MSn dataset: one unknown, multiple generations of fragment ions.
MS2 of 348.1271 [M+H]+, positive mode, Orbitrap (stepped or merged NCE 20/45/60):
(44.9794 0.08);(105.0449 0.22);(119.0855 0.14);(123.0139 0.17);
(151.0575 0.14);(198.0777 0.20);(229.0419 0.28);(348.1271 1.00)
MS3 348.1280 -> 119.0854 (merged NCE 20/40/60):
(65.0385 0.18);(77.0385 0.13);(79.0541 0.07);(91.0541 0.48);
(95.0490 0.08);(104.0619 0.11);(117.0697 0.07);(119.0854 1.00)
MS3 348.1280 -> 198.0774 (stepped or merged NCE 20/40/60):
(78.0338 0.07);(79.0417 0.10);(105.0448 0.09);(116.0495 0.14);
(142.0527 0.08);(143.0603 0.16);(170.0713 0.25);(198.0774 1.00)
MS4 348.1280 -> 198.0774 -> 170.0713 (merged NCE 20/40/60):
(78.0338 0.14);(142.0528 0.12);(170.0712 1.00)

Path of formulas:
C19H18N5S+ -(C10H7N5S)-> C9H11+
C19H18N5S+ -(C9H10S)-> C10H8N5+ -(N2)-> C10H8N3+
1. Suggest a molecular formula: C19H17N5S
2. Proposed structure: Cc1ccc(C)c(CSc2ccc3nnc(-c4cccnc4)n3n2)c1
